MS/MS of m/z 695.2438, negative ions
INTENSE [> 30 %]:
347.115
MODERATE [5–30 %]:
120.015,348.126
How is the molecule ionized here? [2M-H]-. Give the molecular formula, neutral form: C16H20N4O3S. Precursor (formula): C32H39N8O6S2-. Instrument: Bruker timsTOF Pro 2. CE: 20 eV. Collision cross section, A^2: 284.9.
